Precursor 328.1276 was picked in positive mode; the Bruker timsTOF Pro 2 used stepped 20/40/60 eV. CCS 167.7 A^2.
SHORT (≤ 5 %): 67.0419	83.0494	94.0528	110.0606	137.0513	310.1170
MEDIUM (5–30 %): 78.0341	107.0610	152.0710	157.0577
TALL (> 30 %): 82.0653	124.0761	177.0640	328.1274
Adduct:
[M+H]+
Monoisotopic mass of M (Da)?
327.1195
Give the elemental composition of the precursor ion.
C15H17F3N3O2+
Neutral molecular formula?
C15H16F3N3O2
Q: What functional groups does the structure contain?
amide; pyridine; trifluoromethyl
Can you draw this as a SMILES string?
Cc1noc(C)c1C(C)C(=O)N(CC(F)(F)F)c1ccccn1
Which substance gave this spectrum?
2-(3,5-dimethyl-1,2-oxazol-4-yl)-N-(pyridin-2-yl)-N-(2,2,2-trifluoroethyl)propanamide
